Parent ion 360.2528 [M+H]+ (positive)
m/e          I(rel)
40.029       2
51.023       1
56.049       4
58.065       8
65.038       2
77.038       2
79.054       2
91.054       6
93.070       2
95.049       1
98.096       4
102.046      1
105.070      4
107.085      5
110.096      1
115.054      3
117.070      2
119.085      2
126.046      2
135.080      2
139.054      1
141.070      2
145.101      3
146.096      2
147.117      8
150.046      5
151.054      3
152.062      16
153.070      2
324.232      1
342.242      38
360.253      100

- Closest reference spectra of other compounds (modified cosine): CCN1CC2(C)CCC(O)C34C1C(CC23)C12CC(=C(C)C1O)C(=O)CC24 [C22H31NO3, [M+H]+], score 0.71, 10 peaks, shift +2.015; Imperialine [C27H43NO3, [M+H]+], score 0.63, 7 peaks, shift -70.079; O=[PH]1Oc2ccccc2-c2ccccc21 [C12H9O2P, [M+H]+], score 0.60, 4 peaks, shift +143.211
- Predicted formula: C22H33NO3
- What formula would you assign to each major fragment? 342.242 C22H32NO2+, 147.117 C11H15+, 58.065 C3H8N+
- Report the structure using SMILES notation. C=C1C2CC3(C1O)C1CC4C5(C)CCC(O)C4(C1N(CC)C5)C3CC2O
- Compound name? 12-epi-Napelline
- Predominant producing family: Ranunculaceae
- Instrument: Orbitrap ID-X, MSn scans merged into one pseudo-MS2
- CE: merged NCE 20/40/45/60
